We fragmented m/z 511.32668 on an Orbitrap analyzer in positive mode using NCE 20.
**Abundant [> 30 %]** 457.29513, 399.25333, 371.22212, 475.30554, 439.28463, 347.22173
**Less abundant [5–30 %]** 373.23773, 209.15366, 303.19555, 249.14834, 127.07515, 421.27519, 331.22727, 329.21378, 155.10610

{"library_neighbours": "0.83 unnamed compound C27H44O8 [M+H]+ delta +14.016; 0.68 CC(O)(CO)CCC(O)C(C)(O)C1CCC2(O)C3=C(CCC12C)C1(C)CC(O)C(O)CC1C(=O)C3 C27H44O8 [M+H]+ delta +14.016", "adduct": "[M+H]+", "formula": "C28H46O8", "fragments": "457.29513 C28H41O5+; 399.25333 C25H35O4+; 371.22212 C23H31O4+"}
